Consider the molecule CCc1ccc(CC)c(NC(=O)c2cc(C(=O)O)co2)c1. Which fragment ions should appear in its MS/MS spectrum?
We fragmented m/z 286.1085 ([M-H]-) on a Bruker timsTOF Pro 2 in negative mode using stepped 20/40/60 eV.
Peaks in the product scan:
strong (>30%): 172.1130 [C12H14N-] 242.1182 [C15H16NO2-] 214.1232 [C14H16NO-]
medium (5-30%): 157.0892
weak (<5%): 142.0657 [C10H8N-] 148.1128 [C10H14N-] 171.1180
